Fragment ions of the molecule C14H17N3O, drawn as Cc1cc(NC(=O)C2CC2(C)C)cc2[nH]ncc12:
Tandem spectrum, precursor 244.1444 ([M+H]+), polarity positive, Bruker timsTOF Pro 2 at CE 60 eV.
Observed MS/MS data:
77.039 41 C6H5+
79.042 9 C5H5N+
80.050 5 C5H6N+
92.050 3 C6H6N+
93.058 5 C6H7N+
94.065 26 C6H8N+
104.050 72
106.053 25
119.061 12 C7H7N2+
121.076 15
131.060 29 C8H7N2+
132.065 17
133.064 100
146.072 6 C8H8N3+
147.079 8
148.088 10 C8H10N3+
CCS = 167.3
